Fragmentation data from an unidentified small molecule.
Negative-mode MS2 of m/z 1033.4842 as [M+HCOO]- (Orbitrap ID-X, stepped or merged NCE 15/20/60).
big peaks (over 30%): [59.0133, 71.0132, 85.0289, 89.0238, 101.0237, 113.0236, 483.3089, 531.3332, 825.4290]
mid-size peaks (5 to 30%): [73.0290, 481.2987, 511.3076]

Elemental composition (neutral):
C48H76O21
Biosynthetic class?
Terpenoids > Triterpenoids
State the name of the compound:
Esculentoside H
Structure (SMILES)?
COC(=O)C1(C)CCC2(C(=O)OC3OC(CO)C(O)C(O)C3O)CCC3(C)C(=CCC4C5(C)CC(O)C(OC6OCC(OC7OC(CO)C(O)C(O)C7O)C(O)C6O)C(C)(CO)C5CCC43C)C2C1
